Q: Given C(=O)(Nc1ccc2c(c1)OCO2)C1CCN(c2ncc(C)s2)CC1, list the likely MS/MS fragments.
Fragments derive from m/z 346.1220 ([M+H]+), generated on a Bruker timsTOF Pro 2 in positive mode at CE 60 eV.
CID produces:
73.0113;10%,
100.0223;13%,
112.0216;2%,
113.0298;7%,
125.0174;6%,
126.0378;4%,
127.0329;100%,
136.0397;11%,
139.0329;3%,
152.0403;3%,
153.0487;26%,
164.0522;2%,
165.0489;4%,
179.0643;3%,
181.0796;5%
